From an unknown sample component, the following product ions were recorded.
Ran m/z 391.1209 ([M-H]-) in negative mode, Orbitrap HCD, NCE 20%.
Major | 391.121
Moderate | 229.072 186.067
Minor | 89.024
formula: C21H17FN4O3
smiles: CC1(c2cccc(-c3noc(C4CC4c4ccc(F)cc4)n3)c2)NC(=O)NC1=O
